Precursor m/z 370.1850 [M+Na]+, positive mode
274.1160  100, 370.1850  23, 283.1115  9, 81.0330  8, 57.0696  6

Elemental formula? C17H25N5O3. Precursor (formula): C17H25N5NaO3+. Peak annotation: 274.1160 C12H17N3NaO3+; 81.0330 C5H5O+; 57.0696 C4H9+. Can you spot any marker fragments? 57.0696 = butyl cation. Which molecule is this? 3-(3,5-DIMETHYL-1H-PYRAZOL-1-YL)-1-{3-[(3-METHYL-1,2,4-OXADIAZOL-5-YL)METHOXY]PIPERIDIN-1-YL}PROPAN-1-ONE. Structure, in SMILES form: Cc1cc(C)n(CCC(=O)N2CCCC(OCc3nc(C)no3)C2)n1. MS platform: Orbitrap ID-X. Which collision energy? NCE 30%.
